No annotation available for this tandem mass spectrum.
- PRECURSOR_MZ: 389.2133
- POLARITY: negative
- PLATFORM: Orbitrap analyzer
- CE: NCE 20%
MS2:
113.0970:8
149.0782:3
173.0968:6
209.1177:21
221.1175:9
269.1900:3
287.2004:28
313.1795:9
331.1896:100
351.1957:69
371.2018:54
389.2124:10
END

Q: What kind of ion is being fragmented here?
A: [M-H]-
Q: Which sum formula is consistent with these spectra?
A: C20H32F2O5
Q: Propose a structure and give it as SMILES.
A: CCCCC(F)(F)C1(O)CCC2C(CC(=O)C2CCCCCCC(=O)O)O1
Q: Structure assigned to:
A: Lubiprostone
